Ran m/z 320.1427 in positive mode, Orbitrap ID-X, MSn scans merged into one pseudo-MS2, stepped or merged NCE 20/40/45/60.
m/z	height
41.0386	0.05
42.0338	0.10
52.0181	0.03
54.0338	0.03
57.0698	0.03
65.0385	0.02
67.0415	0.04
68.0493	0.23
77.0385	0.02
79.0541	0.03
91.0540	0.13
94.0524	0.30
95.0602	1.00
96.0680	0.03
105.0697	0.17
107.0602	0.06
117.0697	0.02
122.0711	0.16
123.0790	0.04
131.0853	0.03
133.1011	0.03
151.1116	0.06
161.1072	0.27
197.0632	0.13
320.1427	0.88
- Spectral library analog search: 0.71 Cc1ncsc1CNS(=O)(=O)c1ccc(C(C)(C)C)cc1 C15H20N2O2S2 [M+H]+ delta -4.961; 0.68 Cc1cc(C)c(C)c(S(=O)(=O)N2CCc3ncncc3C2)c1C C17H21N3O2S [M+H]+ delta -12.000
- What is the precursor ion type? [M+H]+
- Formula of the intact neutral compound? C16H21N3O2S
- Ion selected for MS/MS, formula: C16H22N3O2S+
- What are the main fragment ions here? 197.0632 C10H13O2S+; 122.0711 C6H8N3+; 95.0602 C5H7N2+; 94.0524 C5H6N2+; 42.0338 C2H4N+
- rdbe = 8
- Predicted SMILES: CC(C)(C)c1ccc(S(=O)(=O)N2CCc3nc[nH]c3C2)cc1
